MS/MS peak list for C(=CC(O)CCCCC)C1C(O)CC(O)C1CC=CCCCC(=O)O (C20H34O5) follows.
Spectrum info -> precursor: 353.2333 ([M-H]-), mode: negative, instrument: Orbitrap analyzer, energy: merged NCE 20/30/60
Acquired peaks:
HIGH (>30%): 353.2321 [C20H33O5-], 309.2061 [C18H29O4-]
MID (5-30%): 291.1956 [C18H27O3-], 193.1226 [C12H17O2-], 247.2057 [C17H27O-], 209.1175 [C12H17O3-], 171.1020 [C9H15O3-], 165.1278 [C11H17O-], 335.2218 [C20H31O4-], 83.0500 [C5H7O-], 41.0030 [C2HO-]
LOW (<5%): 43.0186 [C2H3O-], 59.0135 [C2H3O2-], 317.2112 [C20H29O3-], 273.2214 [C19H29O-], 193.1591 [C13H21O-], 235.1331 [C14H19O3-], 217.1226 [C14H17O2-], 299.2006 [C20H27O2-], 111.0812 [C7H11O-]
